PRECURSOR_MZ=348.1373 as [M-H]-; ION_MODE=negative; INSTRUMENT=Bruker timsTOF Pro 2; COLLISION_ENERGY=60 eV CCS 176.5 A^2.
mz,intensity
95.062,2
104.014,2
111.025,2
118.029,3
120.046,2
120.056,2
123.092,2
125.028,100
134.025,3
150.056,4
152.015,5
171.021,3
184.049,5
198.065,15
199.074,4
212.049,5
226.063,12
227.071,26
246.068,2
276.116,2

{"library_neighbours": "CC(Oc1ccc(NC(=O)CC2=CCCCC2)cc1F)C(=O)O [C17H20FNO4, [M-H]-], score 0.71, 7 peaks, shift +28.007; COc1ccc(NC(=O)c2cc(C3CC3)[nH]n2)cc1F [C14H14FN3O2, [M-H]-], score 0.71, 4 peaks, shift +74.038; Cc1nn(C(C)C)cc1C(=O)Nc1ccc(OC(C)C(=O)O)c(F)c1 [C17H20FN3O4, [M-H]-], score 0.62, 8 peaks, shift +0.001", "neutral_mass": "349.1438", "formula": "C17H20FN3O4", "precursor_ion": "C17H19FN3O4-", "groups": "carboxylic acid; amide; benzene ring; pyrazole; aryl fluoride", "smiles": "Cc1nn(CC)c(C)c1C(=O)Nc1ccc(OC(C)C(=O)O)c(F)c1"}
